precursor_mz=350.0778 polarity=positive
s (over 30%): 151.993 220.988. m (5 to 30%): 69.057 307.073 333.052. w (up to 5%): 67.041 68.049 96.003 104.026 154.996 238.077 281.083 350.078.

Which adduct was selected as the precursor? [M+H]+. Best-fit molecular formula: C13H14F3N3O3S. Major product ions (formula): 333.052 C13H12F3N2O3S+, 307.073 C12H14F3N2O2S+, 281.083 C12H15N3O3S+, 220.988 C8H4F3O2S+, 69.057 C4H7N+. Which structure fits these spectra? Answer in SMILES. NC(=O)NC1CCN(C(=O)c2ccccc2[S+]([O-])C(F)(F)F)C1. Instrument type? Orbitrap ID-X. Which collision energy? merged NCE 15/20/60.
